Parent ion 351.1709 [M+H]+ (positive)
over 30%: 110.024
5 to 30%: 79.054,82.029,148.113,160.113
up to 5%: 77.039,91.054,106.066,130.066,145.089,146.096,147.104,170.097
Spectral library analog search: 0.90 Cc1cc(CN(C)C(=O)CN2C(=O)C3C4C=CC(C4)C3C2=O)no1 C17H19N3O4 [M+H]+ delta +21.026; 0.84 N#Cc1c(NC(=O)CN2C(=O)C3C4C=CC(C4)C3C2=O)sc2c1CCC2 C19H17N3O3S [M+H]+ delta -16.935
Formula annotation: C21H22N2O3
Major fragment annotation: 148.113 C10H14N+, 110.024 C5H4NO2+, 82.029 C4H4NO+
Any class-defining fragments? 91.054 = benzyl/tropylium, 77.039 = phenyl
Compound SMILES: C(C(=O)Nc1cccc2c1CCCC2)N1C(=O)C2C3C=CC(C3)C2C1=O
Instrument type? Bruker timsTOF Pro 2
Energy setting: 60 eV
Collision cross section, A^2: 181.0
